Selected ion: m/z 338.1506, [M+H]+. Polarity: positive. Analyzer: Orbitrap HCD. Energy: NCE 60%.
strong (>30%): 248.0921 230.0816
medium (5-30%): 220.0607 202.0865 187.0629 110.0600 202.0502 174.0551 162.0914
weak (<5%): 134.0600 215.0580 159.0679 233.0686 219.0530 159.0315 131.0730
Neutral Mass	337.1426
Formula	C19H19N3O3
Fragments	230.0816 C13H12NO3+; 202.0865 C12H12NO2+; 187.0629 C11H9NO2+
Rdbe	12
Groups	amide, methoxy, benzene ring, pyridine
Smiles	CCn1cc(C(=O)NCc2ccccn2)c(=O)c2cc(OC)ccc21
